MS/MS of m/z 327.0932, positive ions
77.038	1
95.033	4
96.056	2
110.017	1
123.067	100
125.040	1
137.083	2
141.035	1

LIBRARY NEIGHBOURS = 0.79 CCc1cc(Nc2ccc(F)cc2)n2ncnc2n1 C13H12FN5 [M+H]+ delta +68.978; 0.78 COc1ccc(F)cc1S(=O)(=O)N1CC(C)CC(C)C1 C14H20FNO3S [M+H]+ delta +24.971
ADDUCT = [M+H]+
FORMULA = C13H15FN4O3S
GROUPS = methoxy; sulfonamide; benzene ring; aryl fluoride
NAME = 4-(3-fluoro-4-methoxybenzenesulfonyl)-5-methyl-4H,5H,6H,7H-[1,2,4]triazolo[1,5-a]pyrimidine
SMILES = COc1ccc(S(=O)(=O)N2c3ncnn3CCC2C)cc1F
INSTRUMENT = Bruker timsTOF Pro 2
COLLISION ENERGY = 60 eV
CCS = 167.8
